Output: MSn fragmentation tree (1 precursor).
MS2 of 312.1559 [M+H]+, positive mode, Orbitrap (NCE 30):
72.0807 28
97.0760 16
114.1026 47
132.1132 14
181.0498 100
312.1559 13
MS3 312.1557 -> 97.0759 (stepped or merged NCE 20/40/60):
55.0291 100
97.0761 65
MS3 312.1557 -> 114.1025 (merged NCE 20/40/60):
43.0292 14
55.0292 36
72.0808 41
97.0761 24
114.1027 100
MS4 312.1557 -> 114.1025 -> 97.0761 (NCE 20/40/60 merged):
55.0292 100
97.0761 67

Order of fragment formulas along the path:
C14H22N3O5+ -(C9H13NO5)-> C5H9N2+
C14H22N3O5+ -(C9H10O5)-> C5H12N3+ -(H3N)-> C5H9N2+
Q: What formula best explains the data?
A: C14H21N3O5
Q: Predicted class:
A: Benzoic acids and derivatives
Q: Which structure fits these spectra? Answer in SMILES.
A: COc1cc(C(=O)OCCCCN=C(N)N)cc(OC)c1O
Q: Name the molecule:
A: Leonurine
Q: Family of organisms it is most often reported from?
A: Lamiaceae
